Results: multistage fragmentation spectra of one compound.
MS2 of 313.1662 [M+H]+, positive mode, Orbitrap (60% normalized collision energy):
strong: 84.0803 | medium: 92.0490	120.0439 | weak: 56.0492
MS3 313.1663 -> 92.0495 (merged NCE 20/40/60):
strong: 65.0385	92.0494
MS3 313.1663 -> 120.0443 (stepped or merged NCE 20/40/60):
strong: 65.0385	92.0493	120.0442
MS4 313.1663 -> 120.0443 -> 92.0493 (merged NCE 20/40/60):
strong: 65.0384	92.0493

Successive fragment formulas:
C17H21N4O2+ -(C11H15N3O2)-> C6H6N+
C17H21N4O2+ -(C10H15N3O)-> C7H6NO+ -(CO)-> C6H6N+
1. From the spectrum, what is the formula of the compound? C17H20N4O2
2. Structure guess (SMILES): O=C(Cc1cccnc1)N1CCCCC1c1nc(C2CC2)no1
3. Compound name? 1-[2-(3-CYCLOPROPYL-1,2,4-OXADIAZOL-5-YL)PIPERIDIN-1-YL]-2-(PYRIDIN-3-YL)ETHAN-1-ONE
